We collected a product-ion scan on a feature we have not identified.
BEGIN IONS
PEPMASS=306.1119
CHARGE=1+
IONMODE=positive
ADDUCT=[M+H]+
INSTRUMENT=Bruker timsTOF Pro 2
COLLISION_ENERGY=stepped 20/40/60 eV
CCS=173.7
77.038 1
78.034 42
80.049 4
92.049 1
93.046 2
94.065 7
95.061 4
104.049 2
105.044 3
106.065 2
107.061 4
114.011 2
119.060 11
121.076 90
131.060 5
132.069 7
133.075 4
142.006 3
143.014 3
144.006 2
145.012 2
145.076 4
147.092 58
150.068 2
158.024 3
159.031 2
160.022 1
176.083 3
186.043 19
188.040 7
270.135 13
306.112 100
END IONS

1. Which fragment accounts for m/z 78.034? C5H4N+
2. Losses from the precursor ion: ClH (hydrogen chloride) to 270.135
3. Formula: C14H16ClN5O
4. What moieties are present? aniline nitrogen, pyridine, piperazine, aryl chloride
5. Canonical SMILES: Cn1ncc(N2CCN(c3ccccn3)CC2)c(Cl)c1=O
